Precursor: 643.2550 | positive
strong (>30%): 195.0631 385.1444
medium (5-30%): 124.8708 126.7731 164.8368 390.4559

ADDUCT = [2M+Na]+
NEUTRAL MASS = 310.1317
FORMULA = C18H18N2O3
INSTRUMENT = Bruker timsTOF Pro 2
COLLISION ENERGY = 60 eV
CCS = 236.2
